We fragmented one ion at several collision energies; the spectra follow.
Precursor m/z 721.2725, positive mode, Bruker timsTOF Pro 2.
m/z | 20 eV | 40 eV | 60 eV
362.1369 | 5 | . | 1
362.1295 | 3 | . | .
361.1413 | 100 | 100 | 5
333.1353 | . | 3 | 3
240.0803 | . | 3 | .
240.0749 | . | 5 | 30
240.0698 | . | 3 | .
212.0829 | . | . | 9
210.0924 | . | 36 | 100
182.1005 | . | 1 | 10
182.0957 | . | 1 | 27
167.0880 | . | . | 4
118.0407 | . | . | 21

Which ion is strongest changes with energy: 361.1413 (C19H17N6O2+) at the low end, 210.0924 (C14H12NO+) at the high end.
Precursor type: [2M+H]+. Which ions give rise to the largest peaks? 361.1413 C19H17N6O2+, 210.0924 C14H12NO+, 182.0957 C13H12N+. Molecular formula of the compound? C19H16N6O2. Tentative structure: Cn1ncc2c(=O)n(Cc3ccc(C(=O)Nc4ccccc4)cc3)nnc21.
